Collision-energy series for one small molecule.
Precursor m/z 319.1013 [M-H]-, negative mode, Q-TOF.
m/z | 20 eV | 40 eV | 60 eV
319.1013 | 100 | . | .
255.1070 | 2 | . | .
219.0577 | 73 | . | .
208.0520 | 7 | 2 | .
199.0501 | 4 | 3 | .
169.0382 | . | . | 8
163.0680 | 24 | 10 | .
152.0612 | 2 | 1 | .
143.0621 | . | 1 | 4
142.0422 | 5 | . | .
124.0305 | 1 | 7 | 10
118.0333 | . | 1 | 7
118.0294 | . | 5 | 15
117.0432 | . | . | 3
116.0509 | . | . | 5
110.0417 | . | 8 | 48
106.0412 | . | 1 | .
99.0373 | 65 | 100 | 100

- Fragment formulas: 219.0577 C11H8FN2O2-, 163.0680 C9H8FN2-, 124.0305 C5H3FN3-, 118.0294 C7H4NO-, 110.0417 C6H5FN-
- Anyone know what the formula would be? C15H14F2N4O2
- Annotated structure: O=C(NC1CCN(c2ccccc2F)C1=O)c1n[nH]c(C)c1F
